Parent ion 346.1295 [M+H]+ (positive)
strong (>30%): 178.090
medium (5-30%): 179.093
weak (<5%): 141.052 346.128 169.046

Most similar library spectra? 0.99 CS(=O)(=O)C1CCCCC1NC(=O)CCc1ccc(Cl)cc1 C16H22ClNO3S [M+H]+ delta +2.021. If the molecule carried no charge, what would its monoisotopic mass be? 345.1210. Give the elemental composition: C16H21F2NO3S. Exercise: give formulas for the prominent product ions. 178.090 C7H16NO2S+; 141.052 C8H7F2+. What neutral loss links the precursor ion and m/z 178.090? C9H6F2O. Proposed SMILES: CN(C(=O)CCc1cccc(F)c1F)C1CCCC1S(C)(=O)=O. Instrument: Bruker timsTOF Pro 2. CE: 20 eV. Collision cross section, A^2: 169.6.
